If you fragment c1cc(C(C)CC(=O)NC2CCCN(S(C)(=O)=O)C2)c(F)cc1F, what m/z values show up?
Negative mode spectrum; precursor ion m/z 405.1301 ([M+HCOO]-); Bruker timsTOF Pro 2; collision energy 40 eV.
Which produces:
ABUNDANT, >30%: 178.0676	261.1410. LESS ABUNDANT, 5-30%: 162.0363	232.1137	245.1091	339.1182. LOW ABUNDANCE, <5%: 93.9970.
CCS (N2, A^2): 189.7
